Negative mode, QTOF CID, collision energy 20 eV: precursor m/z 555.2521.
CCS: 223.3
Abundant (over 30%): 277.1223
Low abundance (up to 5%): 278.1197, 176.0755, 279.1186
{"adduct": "[2M-H]-", "formula": "C11H22N2O4S", "precursor_ion": "C22H43N4O8S2-", "fragments": "277.1223 C11H21N2O4S-", "groups": "carboxylic acid, sulfonamide, piperidine", "smiles": "CCC1CCN(S(=O)(=O)N(C)C(C)C(=O)O)CC1"}
